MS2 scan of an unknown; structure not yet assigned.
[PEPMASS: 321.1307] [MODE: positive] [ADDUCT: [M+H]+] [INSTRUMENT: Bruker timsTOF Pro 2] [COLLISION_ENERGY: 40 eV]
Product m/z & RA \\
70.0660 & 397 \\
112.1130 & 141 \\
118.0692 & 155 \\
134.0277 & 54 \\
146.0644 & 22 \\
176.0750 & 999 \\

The [M+H]+ assignment implies a neutral mass of 321.1307 - 1.0073 = 320.1234 Da.
10 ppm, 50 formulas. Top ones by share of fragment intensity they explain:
C11H18F2N6OS +1.1 ppm, 78%
C13H24N2O3S2 +1.8 ppm, 78%
C8H19F3N6O2S -2.5 ppm, 78%
C10H22F2N2O5S +5.2 ppm, 78%
Rather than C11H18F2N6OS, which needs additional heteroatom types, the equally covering C13H24N2O3S2 is selected (+1.8 ppm, RDBE 3).
How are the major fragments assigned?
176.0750 C7H14NO2S+, loss of C6H11NOS
134.0277 C4H8NO2S+, loss of C9H17NOS
118.0692 C5H12NS+, loss of C8H13NO3S
112.1130 C7H14N+, loss of C6H11NO3S2
70.0660 C4H8N+, loss of C9H17NO3S2; pyrrolinium (proline/pyrrolidine immonium)
It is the C13H24N2O3S2 compound drawn as CCCS(=O)(=O)N1CCCC1C(=O)N1CCSC(C)C1.
